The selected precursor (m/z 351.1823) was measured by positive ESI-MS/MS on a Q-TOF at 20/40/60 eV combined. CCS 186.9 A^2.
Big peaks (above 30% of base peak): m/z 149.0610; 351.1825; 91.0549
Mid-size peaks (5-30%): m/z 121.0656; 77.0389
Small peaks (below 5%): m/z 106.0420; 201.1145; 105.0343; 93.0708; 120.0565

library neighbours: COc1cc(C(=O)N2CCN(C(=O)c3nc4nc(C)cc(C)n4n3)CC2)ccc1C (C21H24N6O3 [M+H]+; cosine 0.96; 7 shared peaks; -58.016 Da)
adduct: [M+H]+
neutral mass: 350.1743
formula: C20H22N4O2
precursor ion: C20H23N4O2+
fragments: 149.0610 C9H9O2+, 121.0656 C8H9O+, 91.0549 C7H7+, 77.0389 C6H5+
diagnostic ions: 77.0389 = phenyl
groups: amide, methoxy, benzene ring, pyridine, piperidine
smiles: COc1cc(C(=O)N2CCC(c3nnc4ccccn34)CC2)ccc1C
name: 1-(3-methoxy-4-methylbenzoyl)-4-{[1,2,4]triazolo[4,3-a]pyridin-3-yl}piperidine
